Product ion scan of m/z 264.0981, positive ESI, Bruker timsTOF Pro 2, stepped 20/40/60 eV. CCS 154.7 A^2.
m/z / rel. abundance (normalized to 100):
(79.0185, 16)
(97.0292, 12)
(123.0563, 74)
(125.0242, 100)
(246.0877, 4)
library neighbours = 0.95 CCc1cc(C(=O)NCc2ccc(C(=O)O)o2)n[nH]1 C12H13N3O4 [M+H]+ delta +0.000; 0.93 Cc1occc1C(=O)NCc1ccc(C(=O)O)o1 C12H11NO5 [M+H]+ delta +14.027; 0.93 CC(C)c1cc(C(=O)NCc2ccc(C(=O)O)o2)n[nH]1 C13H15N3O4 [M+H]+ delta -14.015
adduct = [M+H]+
neutral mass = 263.0906
candidate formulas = C12H13N3O4 (+0.8 ppm), C7H16F3N3O2S (-2.7 ppm), C8H17F3NO3P (+3.8 ppm), C6H15F2N3O6 (-7.9 ppm); 20 CHNOPSFCl formulas within 10 ppm
formula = C12H13N3O4
fragments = 125.0242 C6H5O3+, 123.0563 C6H7N2O+, 79.0185 C5H3O+
smiles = Cc1cc(C(=O)NCc2ccc(C(=O)O)o2)nn1C
